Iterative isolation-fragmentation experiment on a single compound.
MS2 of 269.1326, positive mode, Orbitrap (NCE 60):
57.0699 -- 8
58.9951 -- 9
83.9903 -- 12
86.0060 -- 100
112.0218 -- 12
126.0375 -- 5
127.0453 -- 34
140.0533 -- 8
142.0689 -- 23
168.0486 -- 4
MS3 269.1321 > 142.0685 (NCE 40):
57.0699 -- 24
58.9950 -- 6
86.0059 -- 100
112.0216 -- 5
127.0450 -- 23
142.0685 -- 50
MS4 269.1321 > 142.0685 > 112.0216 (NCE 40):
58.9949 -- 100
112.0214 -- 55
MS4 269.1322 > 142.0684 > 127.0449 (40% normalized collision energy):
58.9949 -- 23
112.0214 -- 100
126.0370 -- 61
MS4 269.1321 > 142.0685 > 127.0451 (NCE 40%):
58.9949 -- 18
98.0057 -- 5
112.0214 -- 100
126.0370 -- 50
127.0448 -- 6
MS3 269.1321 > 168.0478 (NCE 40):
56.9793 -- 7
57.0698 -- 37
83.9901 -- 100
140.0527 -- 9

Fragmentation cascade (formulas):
C13H21N2O2S+ -(C6H9NO2)-> C7H12NS+ -(C2H6)-> C5H6NS+
C13H21N2O2S+ -(C6H9NO2)-> C7H12NS+ -(CH3)-> C6H9NS+
C13H21N2O2S+ -(C6H9NO2)-> C7H12NS+ -(CH3)-> C6H9NS+
C13H21N2O2S+ -(C5H11NO)-> C8H10NOS+
Adduct: [M+H]+
Formula: C13H20N2O2S
Smiles: CC(C)(C)c1ncc(C(=O)NCC2CCCO2)s1
